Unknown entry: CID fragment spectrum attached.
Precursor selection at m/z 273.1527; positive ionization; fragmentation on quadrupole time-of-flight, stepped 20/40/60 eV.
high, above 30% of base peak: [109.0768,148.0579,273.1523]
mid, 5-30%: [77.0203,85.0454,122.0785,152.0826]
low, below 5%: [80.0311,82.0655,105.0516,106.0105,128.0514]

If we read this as [M+H]+, the neutral should be 273.1527 - 1.0073 = 272.1454 Da.
Within 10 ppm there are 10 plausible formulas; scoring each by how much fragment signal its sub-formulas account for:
C14H22ClFN2 -0.5 ppm, 24%
C12H18F2N4O +2.0 ppm, 100%
C9H19F3N4O2 -2.2 ppm, 16%
C12H21FN4S -6.1 ppm, 24%
C15H17FN4 +6.2 ppm, 24%
The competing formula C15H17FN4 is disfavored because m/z 148.0579, explained by C12H18F2N4O as C6H8F2NO+, is not a subformula ion of it.
The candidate C12H18F2N4O wins on explained fragment intensity; error +2.0 ppm, RDBE 5.
Fragment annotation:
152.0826 C7H10N3O+, loss of C5H9F2N
148.0579 C6H8F2NO+, loss of C6H11N3
122.0785 C5H10F2N+, loss of C7H9N3O
85.0454 C5H6F+, loss of C7H13FN4O
77.0203 C3H3F2+, loss of C9H16N4O
Assigned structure Cn1cc(CCNC(=O)N2CCCC2C(F)F)cn1; molecular formula C12H18F2N4O.
